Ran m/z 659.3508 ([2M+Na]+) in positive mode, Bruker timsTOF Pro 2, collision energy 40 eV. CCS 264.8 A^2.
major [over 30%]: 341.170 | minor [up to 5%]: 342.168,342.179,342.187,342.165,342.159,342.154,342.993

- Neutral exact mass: 318.1804
- Which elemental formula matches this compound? C15H22N6O2
- Give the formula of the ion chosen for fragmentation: C30H44N12NaO4+
- Peak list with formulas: 341.170 C15H22N6NaO2+
- Sum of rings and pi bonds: 8
